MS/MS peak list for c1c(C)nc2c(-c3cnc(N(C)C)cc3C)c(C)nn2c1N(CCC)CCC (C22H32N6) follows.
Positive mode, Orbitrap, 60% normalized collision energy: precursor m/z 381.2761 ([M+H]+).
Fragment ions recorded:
- [83.0600,420]
- [256.1560,473]
- [268.1562,872] C15H18N5+
- [282.1689,488]
- [283.1801,415]
- [298.2034,985]
- [309.1846,1000]
- [323.1984,641] C18H23N6+
- [339.2301,568] C19H27N6+
